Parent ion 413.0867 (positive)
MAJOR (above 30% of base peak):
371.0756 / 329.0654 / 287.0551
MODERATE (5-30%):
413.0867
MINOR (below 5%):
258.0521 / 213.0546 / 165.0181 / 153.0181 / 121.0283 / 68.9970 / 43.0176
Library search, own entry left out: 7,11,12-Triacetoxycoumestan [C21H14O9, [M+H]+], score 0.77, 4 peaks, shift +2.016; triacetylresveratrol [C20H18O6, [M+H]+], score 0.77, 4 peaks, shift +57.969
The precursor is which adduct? [M+H]+
Neutral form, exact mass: 412.0794
Molecular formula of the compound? C21H16O9
Major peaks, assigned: 371.0756 C19H15O8+; 329.0654 C17H13O7+; 153.0181 C7H5O4+
Class-specific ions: 153.0181 = flavonoid A-ring RDA ion (1,3A+)
Moieties: ester, phenol, benzene ring
Structure, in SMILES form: c1c(OC(C)=O)cc(O)c2c(=O)c(OC(C)=O)c(-c3ccc(OC(C)=O)cc3)oc12
What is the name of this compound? 3,7,4'-Tri-O-Acetyl Kaempferol
Taxa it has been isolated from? Tetrapanax papyrifer
MS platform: Orbitrap ID-X, MSn scans merged into one pseudo-MS2
CE: NCE 15/20/40/60 merged
